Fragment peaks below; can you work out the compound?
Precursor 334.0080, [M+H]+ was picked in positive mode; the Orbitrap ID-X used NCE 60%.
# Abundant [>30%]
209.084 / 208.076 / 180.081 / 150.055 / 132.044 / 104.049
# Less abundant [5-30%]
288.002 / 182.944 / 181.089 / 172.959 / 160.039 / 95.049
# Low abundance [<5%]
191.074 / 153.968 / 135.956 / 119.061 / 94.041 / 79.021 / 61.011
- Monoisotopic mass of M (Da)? 333.0001
- Composition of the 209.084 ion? C14H11NO+
- The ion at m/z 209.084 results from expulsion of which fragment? CH2BrO2
- Which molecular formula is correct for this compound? C15H12BrNO3
- Unsaturation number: 10
- Structure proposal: C(=O)(O)Cc1cccc(C(=O)c2ccc(Br)cc2)c1N
- Known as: Bromfenac
